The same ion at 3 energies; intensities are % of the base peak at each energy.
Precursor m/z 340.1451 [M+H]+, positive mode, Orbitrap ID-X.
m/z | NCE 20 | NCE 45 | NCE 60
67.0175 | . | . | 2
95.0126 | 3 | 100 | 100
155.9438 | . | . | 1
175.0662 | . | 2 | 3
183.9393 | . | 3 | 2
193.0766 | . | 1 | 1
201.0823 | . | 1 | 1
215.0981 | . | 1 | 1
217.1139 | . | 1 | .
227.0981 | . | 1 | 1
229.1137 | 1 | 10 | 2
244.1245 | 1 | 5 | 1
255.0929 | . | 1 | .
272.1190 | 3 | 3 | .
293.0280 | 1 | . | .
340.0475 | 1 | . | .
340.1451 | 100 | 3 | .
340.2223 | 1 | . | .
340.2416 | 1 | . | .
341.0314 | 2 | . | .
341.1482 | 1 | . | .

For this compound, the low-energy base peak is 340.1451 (C19H19FN3O2+) and the high-energy base peak is 95.0126 (C5H3O2+).
Q: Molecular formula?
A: C19H18FN3O2
Q: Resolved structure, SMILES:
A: O=C(c1ccoc1)N1CCCC(c2cc(-c3ccc(F)cc3)n[nH]2)C1
Q: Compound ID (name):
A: 3-[3-(4-FLUOROPHENYL)-1H-PYRAZOL-5-YL]-1-(FURAN-3-CARBONYL)PIPERIDINE
